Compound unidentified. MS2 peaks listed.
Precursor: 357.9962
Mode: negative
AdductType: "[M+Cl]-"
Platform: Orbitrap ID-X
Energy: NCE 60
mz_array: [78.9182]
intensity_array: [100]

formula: C13H14BrN3O2
smiles: c1cnn(CCCNc2cc(Br)cc(C(=O)O)c2)c1
